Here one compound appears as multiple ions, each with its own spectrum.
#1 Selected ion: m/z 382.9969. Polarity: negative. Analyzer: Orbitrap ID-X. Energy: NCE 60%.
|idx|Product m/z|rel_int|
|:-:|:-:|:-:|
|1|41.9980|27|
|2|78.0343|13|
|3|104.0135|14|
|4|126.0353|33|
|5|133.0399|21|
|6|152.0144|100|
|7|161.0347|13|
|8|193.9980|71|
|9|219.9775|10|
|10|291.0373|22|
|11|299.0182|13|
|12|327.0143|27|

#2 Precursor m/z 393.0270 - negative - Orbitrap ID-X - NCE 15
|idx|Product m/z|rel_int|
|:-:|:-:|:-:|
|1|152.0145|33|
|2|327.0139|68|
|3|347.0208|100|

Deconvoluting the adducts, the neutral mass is 348.0275 from 382.9969 as [M+Cl]-; 348.0288 from 393.0270 as [M+HCOO]-.
{"formula": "C14H9ClF4N2O2", "fragments": "from the [M+HCOO]- precursor, 347.0208 C14H8ClF4N2O2-; 327.0139 C14H7ClF3N2O2-", "smiles": "O=C(Nc1ccc(Cl)c(C(F)(F)F)c1)Nc1ccc(O)cc1F"}
